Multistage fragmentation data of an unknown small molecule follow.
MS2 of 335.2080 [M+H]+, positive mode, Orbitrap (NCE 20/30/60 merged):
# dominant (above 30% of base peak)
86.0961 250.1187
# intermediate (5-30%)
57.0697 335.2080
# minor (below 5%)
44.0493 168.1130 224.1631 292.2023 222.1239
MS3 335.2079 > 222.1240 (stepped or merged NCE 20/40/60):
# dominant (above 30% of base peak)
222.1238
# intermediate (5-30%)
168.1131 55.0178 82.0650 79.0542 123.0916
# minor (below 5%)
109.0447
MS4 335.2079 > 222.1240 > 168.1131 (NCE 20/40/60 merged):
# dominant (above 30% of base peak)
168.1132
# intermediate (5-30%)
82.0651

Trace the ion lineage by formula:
C17H27N4O3+ -(C6H11NO)-> C11H16N3O2+ -(C3H2O)-> C8H14N3O+
Formula	C17H26N4O3
Smiles	CC(C)CN1CC(C(=O)N2CCC(Cc3ncon3)CC2)CC1=O
